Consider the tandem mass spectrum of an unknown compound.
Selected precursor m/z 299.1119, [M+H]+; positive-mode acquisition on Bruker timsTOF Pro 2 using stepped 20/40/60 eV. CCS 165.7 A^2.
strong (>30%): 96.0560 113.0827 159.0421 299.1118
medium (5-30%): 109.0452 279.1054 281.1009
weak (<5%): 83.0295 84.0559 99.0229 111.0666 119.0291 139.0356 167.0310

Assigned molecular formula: C13H13F3N4O
Compound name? N-[(5-methyl-1H-1,2,4-triazol-3-yl)methyl]-2-[3-(trifluoromethyl)phenyl]acetamide
SMILES: Cc1nc(CNC(=O)Cc2cccc(C(F)(F)F)c2)n[nH]1
